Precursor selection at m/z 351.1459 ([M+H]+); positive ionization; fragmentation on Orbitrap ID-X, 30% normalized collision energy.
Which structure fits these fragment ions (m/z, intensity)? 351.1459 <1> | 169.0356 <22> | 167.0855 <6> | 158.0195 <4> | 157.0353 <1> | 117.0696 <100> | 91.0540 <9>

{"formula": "C19H18N4O3", "smiles": "O=C(NCCC(c1ccccc1)c1ccccc1)c1n[nH]c(=O)[nH]c1=O"}
